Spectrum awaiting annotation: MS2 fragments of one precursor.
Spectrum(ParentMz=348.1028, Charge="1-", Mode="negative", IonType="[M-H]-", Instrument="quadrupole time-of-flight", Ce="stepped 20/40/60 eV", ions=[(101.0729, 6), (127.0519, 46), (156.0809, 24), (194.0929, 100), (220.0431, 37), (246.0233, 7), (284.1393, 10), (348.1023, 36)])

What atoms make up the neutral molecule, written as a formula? C16H19N3O4S. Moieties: amide, benzene ring. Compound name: N-ethyl-2-{[1-(4-methylbenzenesulfonyl)-1H-pyrrol-3-yl]formamido}acetamide. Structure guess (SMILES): CCNC(=O)CNC(=O)c1ccn(S(=O)(=O)c2ccc(C)cc2)c1.
